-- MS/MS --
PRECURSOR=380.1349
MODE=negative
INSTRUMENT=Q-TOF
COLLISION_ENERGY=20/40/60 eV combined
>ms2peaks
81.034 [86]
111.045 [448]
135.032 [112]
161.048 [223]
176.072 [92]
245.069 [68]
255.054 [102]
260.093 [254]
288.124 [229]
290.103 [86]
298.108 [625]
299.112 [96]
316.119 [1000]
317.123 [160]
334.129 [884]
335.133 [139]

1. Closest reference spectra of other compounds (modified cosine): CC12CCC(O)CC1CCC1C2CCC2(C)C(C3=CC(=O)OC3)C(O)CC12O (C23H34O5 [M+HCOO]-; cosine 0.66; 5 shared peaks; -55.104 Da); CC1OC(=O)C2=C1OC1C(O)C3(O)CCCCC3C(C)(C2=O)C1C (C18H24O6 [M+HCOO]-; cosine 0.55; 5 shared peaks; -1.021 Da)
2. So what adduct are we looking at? [M+HCOO]-
3. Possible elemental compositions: C17H21NO6 (-0.6 ppm), C11H22N5O5P (+2.5 ppm), C10H18FN7O5 (+4.0 ppm), C12H25Cl2F2N3O (+7.2 ppm), C15H18FN5O3 (-8.0 ppm); 47 CHNOPSFCl formulas within 10 ppm
4. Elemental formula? C17H21NO6
5. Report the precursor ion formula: C18H22NO8-
6. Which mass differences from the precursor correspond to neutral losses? CH2O2 (formic acid from the adduct) to 334.129
7. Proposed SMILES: COc1ccc2c(c1)C(NC(=O)C1=CC(O)C(O)C(O)C1)CCO2
